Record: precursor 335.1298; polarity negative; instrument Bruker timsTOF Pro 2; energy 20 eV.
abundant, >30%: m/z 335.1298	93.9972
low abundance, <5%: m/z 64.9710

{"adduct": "[M-H]-", "candidate_formulas": "C14H20N6O2S (+0.7 ppm), C9H23F2N4O5P (-1.0 ppm), C19H25FS2 (-3.3 ppm); 62 CHNOPSFCl formulas within 10 ppm", "formula": "C14H20N6O2S", "precursor_ion": "C14H19N6O2S-", "smiles": "n1nc(N2CCC(S(=O)(=O)NC)C2)ccc1-n1nc(C)cc1C"}
